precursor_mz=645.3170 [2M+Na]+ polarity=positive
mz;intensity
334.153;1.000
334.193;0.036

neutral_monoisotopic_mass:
311.1634
Elemental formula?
C18H21N3O2
Which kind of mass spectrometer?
Bruker timsTOF Pro 2
Energy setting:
60 eV
Collision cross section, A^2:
267.1
